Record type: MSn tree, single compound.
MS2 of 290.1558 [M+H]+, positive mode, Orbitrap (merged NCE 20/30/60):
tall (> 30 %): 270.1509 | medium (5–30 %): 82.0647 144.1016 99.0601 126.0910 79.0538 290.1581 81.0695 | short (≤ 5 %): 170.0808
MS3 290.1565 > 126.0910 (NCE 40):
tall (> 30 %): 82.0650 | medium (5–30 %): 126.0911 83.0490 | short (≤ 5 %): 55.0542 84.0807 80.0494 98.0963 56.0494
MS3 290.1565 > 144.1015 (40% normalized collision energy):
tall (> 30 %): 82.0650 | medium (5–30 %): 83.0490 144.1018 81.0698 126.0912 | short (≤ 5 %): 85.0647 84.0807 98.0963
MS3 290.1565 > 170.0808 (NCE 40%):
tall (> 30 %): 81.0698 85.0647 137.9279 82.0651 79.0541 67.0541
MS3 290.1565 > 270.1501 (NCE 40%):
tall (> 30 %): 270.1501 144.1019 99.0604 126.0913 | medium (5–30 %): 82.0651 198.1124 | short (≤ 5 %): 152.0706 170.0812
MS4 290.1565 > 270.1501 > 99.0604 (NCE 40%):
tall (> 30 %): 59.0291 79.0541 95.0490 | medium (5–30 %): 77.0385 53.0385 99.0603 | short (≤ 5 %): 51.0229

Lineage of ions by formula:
C14H22F2NO3+ -(C7H10F2O2)-> C7H12NO+
C14H22F2NO3+ -(C7H8F2O)-> C7H14NO2+
C14H22F2NO3+ -(C6H10F2)-> C8H12NO3+
C14H22F2NO3+ -(FH)-> C14H21FNO3+ -(C8H13NO3)-> C6H8F+
formula: C14H21F2NO3
smiles: O=C(O)CC1CCN(C(=O)C2CCC(F)(F)CC2)CC1
